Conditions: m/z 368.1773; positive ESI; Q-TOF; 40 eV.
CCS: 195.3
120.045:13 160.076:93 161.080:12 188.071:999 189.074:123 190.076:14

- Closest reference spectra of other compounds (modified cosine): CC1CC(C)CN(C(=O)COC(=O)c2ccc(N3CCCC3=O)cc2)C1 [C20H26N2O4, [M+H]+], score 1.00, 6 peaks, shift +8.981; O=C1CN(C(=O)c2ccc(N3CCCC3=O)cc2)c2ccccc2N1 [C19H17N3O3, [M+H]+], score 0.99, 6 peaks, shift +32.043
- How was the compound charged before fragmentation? [M+H]+
- Exact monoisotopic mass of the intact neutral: 367.1696
- Which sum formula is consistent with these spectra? C21H22FN3O2
- Fragment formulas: 188.071 C11H10NO2+; 160.076 C10H10NO+
- How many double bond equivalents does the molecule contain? 12
- SMILES: O=C(c1ccc(N2CCCC2=O)cc1)N1CCN(c2ccccc2F)CC1
